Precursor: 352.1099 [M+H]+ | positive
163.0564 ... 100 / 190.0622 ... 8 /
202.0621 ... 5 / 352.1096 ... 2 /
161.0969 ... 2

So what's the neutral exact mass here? 351.1019
Formulas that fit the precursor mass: C21H18ClNO2 (0.0 ppm), C13H20Cl2FN5O (-0.8 ppm), C19H14FN3O3 (+2.0 ppm), C12H24Cl2FNO5 (+3.0 ppm), C14H20F2NO5P (-6.0 ppm); 98 CHNOPSFCl formulas within 10 ppm
Provide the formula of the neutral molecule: C19H14FN3O3
Annotated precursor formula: C19H15FN3O3+
Major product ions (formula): 163.0564 C10H8FO+
Structure, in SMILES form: Cc1c(CNC(=O)c2nc3ccccc3c(=O)[nH]2)oc2ccc(F)cc12
Which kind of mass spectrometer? Bruker timsTOF Pro 2
Which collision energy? 20 eV
CCS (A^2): 249.9
